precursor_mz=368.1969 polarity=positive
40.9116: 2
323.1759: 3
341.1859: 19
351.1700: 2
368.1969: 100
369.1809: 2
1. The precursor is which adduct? [M+H]+
2. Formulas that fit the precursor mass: C21H25N3O3 (+0.1 ppm), C14H31ClN5O2P (-2.1 ppm), C16H26ClN7O (+2.4 ppm); 25 CHNOPSFCl formulas within 5 ppm
3. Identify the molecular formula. C21H25N3O3
4. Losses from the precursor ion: CH3NO (formamide (or NH3 + CO)) to 323.1759
5. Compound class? Diazines / Pyrazines
6. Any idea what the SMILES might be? Cc1nc(C)c(-c2ccc(C3CCC(CC(=O)O)CC3)cc2)nc1C(N)=O
7. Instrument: Orbitrap ID-X
8. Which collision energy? NCE 20%
